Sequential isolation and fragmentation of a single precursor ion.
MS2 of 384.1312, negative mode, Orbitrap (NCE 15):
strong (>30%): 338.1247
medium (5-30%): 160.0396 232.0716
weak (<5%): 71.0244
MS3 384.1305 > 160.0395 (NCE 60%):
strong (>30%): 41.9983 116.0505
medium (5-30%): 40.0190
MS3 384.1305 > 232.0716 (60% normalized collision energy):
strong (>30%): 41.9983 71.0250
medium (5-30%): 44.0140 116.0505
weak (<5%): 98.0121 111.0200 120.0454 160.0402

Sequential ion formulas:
C18H18N5O5- -(C9H12N4O3)-> C9H6NO2-
State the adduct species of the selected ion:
[M+HCOO]-
Predicted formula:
C17H17N5O3
Tentative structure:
Cn1cccc1-c1noc(CNC(=O)CNC(=O)c2ccccc2)n1
